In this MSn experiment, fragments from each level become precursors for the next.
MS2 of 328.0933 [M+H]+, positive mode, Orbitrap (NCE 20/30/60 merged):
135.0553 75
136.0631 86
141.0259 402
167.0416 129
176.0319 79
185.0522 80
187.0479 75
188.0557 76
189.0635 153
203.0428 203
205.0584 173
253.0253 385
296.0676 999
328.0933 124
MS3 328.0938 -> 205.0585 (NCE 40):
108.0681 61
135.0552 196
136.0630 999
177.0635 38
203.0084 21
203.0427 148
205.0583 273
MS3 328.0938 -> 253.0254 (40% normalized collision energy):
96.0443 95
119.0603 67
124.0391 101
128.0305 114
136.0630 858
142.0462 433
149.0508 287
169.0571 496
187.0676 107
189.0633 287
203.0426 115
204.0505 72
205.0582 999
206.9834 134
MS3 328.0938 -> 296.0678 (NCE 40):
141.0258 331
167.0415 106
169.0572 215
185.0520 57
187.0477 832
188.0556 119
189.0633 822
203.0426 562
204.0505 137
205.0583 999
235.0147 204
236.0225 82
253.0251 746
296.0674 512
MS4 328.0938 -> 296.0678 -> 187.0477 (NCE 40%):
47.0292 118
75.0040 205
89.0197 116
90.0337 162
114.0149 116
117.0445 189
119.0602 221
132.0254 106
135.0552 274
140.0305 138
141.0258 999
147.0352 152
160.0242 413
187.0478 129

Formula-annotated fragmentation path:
C11H17F3N3O3S+ -(C3H9NO2S)-> C8H8F3N2O+
C11H17F3N3O3S+ -(C3H9NO)-> C8H8F3N2O2S+
C11H17F3N3O3S+ -(CH4O)-> C10H13F3N3O2S+ -(C2H7NO2S)-> C8H6F3N2+
formula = C11H16F3N3O3S
smiles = CCNS(=O)(=O)c1ccc(C(F)(F)F)nc1NCCOC
